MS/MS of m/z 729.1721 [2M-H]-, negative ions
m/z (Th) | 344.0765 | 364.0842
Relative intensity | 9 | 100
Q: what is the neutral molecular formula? C15H18F3NO4S. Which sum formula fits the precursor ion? C30H35F6N2O8S2-. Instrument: Bruker timsTOF Pro 2. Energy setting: 40 eV. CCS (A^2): 238.8.
